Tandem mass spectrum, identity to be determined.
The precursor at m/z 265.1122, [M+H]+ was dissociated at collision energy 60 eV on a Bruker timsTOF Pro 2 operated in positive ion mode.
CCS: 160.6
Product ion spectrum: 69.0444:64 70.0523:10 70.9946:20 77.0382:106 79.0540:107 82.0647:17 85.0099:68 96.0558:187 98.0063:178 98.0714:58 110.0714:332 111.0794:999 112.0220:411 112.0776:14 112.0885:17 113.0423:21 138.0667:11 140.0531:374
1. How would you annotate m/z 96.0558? C4H6N3+
2. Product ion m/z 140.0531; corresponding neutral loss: C5H7N3O
3. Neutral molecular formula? C12H16N4OS
4. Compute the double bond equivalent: 7
5. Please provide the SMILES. Cc1nnc(Cn2c3c(sc2=O)CCCC3)n1C
